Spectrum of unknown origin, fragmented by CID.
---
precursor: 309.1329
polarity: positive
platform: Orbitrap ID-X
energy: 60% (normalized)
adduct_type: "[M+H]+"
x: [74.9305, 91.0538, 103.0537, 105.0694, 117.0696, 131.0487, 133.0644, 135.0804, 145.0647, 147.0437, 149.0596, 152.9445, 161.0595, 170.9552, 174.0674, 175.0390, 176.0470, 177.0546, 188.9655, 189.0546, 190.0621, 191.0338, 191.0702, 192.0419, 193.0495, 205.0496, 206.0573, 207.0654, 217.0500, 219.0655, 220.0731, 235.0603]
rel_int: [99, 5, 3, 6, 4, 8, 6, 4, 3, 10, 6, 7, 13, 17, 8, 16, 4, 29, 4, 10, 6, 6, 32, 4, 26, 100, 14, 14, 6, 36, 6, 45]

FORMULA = C16H20O6
CLASS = Phenylpropanoids and polyketides > Coumarins and derivatives
GROUPS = alcohol; methoxy; benzene ring
SMILES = COc1cc2oc(=O)ccc2c(OC)c1CC(O)C(C)(C)O
NAME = Toddalolactone
